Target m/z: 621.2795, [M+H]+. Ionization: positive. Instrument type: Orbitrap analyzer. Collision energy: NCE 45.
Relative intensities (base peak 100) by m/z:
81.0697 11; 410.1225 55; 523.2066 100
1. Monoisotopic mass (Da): 620.2723
2. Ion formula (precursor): C33H36F3N6O3+
3. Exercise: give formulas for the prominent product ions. 523.2066 C27H26F3N6O2+; 410.1225 C21H15F3N5O+; 81.0697 C6H9+
4. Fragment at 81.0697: C6H9+
5. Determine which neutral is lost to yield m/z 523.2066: C6H10O
6. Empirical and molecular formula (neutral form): C33H35F3N6O3
7. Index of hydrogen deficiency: 18
8. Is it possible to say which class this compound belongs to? Organoheterocyclic compounds > Benzimidazoles
9. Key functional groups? amide, alcohol, benzene ring, imidazole, pyrazole, trifluoromethyl
10. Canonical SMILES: CC(C)CCNC(=O)c1ccc2c(c1)nc(Nc1n[nH]c3ccc(-c4ccccc4OC(F)(F)F)cc13)n2C1CCC(O)CC1
11. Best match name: IRAK inhibitor 4
